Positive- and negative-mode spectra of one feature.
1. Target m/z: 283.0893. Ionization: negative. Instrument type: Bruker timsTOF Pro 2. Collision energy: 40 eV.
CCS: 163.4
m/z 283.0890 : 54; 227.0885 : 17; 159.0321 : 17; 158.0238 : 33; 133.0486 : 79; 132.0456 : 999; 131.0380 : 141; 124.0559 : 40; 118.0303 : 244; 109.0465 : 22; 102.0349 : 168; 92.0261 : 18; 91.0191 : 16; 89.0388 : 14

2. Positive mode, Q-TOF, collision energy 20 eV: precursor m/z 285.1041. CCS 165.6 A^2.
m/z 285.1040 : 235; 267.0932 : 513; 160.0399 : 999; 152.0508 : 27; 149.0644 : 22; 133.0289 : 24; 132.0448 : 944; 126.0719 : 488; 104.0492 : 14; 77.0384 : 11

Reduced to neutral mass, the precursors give 284.0966 from 283.0893 as [M-H]-; 284.0968 from 285.1041 as [M+H]+.
{"formula": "C16H13FN2O2", "fragments": "from the [M+H]+ precursor, 267.0932 C16H12FN2O+, 160.0399 C9H6NO2+, 132.0448 C8H6NO+, 126.0719 C7H9FN+", "smiles": "c1ccc2c(CC(=O)Nc3ccc(C)c(F)c3)noc2c1"}
